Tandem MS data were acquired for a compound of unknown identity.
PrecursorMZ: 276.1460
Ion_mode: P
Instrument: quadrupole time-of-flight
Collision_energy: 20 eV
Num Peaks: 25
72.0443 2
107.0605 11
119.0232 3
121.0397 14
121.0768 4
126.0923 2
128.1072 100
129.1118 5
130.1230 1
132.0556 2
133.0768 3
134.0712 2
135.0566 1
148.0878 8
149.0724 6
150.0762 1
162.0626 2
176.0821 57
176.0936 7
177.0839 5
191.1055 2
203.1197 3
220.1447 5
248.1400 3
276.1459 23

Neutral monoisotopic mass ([M+H]+): 276.1460 - 1.0073 = 275.1387 Da
We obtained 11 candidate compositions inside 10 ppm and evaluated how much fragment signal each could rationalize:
C13H17N5O2 +1.8 ppm, 95%
C10H18FN5O3 -2.3 ppm, 57%
C11H22N3O3P -4.2 ppm, 54%
C12H22ClN3O2 -4.8 ppm, 48%
C8H17F4N5O +6.5 ppm, 67%
C13H17N5O2 accounts for the largest share of fragment intensity and is selected (+1.8 ppm, RDBE 8).
Identify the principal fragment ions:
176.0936 C8H10N5+, loss of C5H8O2
128.1072 C7H14NO+, loss of C6H4N4O
Product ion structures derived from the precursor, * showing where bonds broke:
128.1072 *N1CCOC(C)(CC)C1
Thus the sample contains 2-ethyl-2-methyl-4-{[1,2,3,4]tetrazolo[1,5-a]pyridine-6-carbonyl}morpholine (C13H17N5O2), drawn as CCC1(C)CN(C(=O)c2ccc3nnnn3c2)CCO1.
